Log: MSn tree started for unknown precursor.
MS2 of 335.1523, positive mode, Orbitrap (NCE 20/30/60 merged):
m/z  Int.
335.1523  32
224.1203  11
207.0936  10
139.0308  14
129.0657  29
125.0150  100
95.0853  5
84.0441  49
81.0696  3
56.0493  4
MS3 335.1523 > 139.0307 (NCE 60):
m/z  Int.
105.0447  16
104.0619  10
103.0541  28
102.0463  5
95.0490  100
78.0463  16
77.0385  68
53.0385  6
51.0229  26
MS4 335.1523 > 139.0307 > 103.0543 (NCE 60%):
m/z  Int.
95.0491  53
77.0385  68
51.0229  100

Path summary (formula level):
C18H24ClN2O2+ -(C10H16N2O2)-> C8H8Cl+ -(ClH)-> C8H7+
Q: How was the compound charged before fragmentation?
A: [M+H]+
Q: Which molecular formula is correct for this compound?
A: C18H23ClN2O2
Q: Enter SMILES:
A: O=C1CCC(C(=O)NCC2(c3ccc(Cl)cc3)CCCCC2)N1
